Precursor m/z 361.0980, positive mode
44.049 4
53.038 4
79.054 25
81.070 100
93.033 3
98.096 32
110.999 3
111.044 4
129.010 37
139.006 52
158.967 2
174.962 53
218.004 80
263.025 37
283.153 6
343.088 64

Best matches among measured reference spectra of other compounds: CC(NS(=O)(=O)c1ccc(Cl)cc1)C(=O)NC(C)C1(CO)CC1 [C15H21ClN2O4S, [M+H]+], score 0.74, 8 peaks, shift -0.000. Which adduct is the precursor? [M+H]+. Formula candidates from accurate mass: C15H21ClN2O4S (-0.9 ppm), C15H14FN6O2P (+2.0 ppm), C23H17ClO2 (-2.7 ppm); 62 CHNOPSFCl formulas within 5 ppm. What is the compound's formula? C15H21ClN2O4S. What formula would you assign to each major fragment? 343.088 C15H20ClN2O3S+; 263.025 C9H12ClN2O3S+; 218.004 C8H9ClNO2S+; 174.962 C6H4ClO2S+; 81.070 C6H9+. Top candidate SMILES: c1cc(S(=O)(=O)NC(C)C(=O)NCC2(O)CCCC2)ccc1Cl. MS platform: Orbitrap ID-X. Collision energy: NCE 15/20/60 merged.
